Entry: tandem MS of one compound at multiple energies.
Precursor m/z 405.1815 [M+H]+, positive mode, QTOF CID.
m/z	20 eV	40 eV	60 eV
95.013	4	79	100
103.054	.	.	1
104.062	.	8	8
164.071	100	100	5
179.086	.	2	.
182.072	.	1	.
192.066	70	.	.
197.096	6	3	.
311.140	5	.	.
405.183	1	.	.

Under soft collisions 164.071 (C9H10NO2+) leads; under hard collisions 95.013 (C5H3O2+) leads.
FRAGMENTS: 192.066 C10H10NO3+, 164.071 C9H10NO2+, 95.013 C5H3O2+
FORMULA: C24H24N2O4
SMILES: O=C(NCc1ccc(COc2ccccc2)cc1)C1CCCN1C(=O)c1ccco1
